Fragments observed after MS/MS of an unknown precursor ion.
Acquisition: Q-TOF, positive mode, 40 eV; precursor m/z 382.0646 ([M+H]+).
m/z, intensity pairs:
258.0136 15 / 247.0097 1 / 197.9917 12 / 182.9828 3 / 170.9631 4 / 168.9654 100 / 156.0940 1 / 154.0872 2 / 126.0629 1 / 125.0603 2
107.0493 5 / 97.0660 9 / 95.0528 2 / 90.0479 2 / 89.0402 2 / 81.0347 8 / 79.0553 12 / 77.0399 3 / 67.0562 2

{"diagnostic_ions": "77.0399 = phenyl", "formula": "C17H20BrNO4", "groups": "carboxylic acid; amide; benzene ring; aryl bromide", "smiles": "O=C(O)CCN(Cc1cccc(Br)c1)C(=O)C1CC2CCC1O2"}
